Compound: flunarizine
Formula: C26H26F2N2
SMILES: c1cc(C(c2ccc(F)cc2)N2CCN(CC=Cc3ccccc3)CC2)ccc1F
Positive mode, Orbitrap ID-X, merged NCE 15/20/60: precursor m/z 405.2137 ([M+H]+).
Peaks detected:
# MAJOR (over 30%)
183.0605 [C13H8F+], 203.0667 [C13H9F2+]
# MODERATE (5 to 30%)
201.0512 [C13H7F2+]
# MINOR (up to 5%)
201.1386 [C13H17N2+], 202.0590 [C13H8F2+]
